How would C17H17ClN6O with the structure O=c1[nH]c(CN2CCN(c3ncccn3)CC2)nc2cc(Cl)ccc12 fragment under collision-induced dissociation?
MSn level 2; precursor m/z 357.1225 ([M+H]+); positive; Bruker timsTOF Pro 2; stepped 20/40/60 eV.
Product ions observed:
79.029/61|80.050/31|82.065/81|95.061/32|96.056/59
106.040/25|108.056/26|120.056/61|122.072/498|133.064/47
134.071/40|146.072/54|148.088/751|162.091/82|177.114/1000
357.123/443
CCS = 186.2
